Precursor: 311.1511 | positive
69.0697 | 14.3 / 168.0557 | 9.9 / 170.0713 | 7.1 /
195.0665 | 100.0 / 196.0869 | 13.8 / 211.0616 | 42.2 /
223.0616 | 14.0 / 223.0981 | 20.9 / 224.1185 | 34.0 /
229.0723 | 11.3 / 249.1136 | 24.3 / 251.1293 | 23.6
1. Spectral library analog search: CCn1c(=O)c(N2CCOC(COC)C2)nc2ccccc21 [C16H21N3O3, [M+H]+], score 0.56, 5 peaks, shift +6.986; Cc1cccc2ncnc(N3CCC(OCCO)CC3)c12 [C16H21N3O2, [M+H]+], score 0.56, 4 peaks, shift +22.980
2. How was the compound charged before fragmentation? [M+H]+
3. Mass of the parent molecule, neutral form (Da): 310.1430
4. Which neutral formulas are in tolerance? C10H18N10S (+0.5 ppm), C17H18N4O2 (+2.7 ppm), C13H23FO7 (+3.4 ppm), C11H20F2N4O4 (-4.6 ppm), C14H22ClF3N2 (+4.7 ppm); 17 CHNOPSFCl formulas within 5 ppm
5. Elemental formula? C17H18N4O2
6. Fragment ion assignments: 251.1293 C15H15N4+, 249.1136 C15H13N4+, 224.1185 C14H14N3+, 211.0616 C11H7N4O+, 195.0665 C11H7N4+
7. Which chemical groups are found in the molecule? ester, methoxy, nitrile, benzene ring, piperidine
8. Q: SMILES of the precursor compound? N#CC(C(=O)OC)c1nc2ccccc2nc1N1CCCCC1
9. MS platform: Orbitrap ID-X
10. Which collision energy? NCE 60%
